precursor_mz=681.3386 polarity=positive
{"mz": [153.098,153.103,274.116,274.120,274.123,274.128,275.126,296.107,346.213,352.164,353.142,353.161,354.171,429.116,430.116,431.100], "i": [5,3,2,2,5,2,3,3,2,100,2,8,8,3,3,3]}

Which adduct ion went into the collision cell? [2M+Na]+. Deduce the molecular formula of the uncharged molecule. C18H23N3O3. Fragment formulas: 352.164 C18H23N3NaO3+, 153.103 C8H13N2O+. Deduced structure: Cc1cc(C2CCCN2C(=O)c2ccc(OCC(C)C)nc2)on1. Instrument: Bruker timsTOF Pro 2. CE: 60 eV. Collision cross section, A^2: 269.9.
